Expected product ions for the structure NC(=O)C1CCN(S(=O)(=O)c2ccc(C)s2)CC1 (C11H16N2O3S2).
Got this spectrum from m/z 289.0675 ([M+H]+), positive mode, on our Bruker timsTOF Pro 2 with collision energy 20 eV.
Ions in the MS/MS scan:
**over 30%** 160.9728 / 189.9995 / 244.0467 / 272.0415
**5 to 30%** 111.0920 / 163.0537 / 191.0487 / 191.9963 / 246.0427 / 289.0672
**up to 5%** 82.0654 / 126.0561 / 162.9690 / 180.0847
